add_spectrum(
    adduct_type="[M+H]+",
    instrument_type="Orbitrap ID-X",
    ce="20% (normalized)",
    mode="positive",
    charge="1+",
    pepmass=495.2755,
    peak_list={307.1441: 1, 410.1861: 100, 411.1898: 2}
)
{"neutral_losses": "C5H11N (piperidine) to 410.1861", "formula": "C31H34N4O2", "smiles": "CCN(C)C(=O)c1ccc2c(C(=Nc3ccc(CN4CCCCC4)cc3)c3ccccc3)c(O)[nH]c2c1"}
